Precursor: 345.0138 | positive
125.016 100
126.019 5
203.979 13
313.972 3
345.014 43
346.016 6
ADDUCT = [M+H]+
NEUTRAL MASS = 344.0056
FORMULA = C13H13ClN2O3S2
FRAGMENTS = 313.972 C12H9ClNO3S2+; 203.979 C6H6NO3S2+; 125.016 C7H6Cl+
SMILES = CNS(=O)(=O)c1csc(C(=O)NCc2cccc(Cl)c2)c1
INSTRUMENT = Bruker timsTOF Pro 2
COLLISION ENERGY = 20 eV
CCS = 183.2
